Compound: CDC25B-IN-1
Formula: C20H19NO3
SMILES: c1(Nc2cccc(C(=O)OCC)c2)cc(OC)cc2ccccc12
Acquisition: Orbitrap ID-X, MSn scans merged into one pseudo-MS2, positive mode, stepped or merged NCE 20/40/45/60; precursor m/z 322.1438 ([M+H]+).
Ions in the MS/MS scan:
65.039:11 89.039:15[C7H5+] 115.054:100[C9H7+] 128.062:9[C10H8+] 143.049:16[C10H7O+] 158.073:99[C11H10O+] 204.081:16[C15H10N+] 205.089:20[C15H11N+] 233.084:37[C16H11NO+] 293.105:9[C18H15NO3+] 294.113:44[C18H16NO3+] 322.144:64[C20H20NO3+]
